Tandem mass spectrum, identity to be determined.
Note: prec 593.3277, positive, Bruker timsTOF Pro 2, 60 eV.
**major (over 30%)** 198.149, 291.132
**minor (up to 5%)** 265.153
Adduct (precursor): [2M+Na]+. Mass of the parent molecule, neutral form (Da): 285.1689. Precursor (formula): C26H46N6NaO8+. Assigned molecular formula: C13H23N3O4. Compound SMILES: O=C(OCC)C1CCC(C)N(CC(=O)NC(N)=O)C1C.
